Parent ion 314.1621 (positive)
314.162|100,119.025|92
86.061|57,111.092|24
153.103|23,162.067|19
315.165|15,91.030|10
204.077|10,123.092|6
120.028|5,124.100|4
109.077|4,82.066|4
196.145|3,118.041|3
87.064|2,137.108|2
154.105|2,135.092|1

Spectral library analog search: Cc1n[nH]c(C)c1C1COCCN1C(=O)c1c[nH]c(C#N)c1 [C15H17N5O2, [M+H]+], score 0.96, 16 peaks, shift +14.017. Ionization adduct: [M+H]+. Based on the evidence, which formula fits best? C16H19N5O2. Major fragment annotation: 162.067 C8H8N3O+, 153.103 C8H13N2O+, 119.025 C6H3N2O+, 111.092 C6H11N2+, 86.061 C4H8NO+. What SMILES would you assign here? Cc1nn(C)c(C)c1C1COCCN1C(=O)c1c[nH]c(C#N)c1. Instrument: Bruker timsTOF Pro 2. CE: 20/40/60 eV combined. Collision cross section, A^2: 180.7.
